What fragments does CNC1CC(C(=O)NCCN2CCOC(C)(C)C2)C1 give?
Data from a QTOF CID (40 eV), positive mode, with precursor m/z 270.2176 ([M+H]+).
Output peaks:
155.1183:829 / 142.1236:269 / 126.0927:33 / 124.0764:600 / 116.1067:33 / 112.0761:353 / 111.0922:71 / 110.0855:38 / 98.0969:22 / 98.0603:469 / 96.0811:84 / 95.0493:70 / 94.0657:38 / 88.0734:27 / 86.0602:110 / 84.0806:999 / 82.0650:26 / 81.0336:157 / 72.0440:205 / 70.0652:275
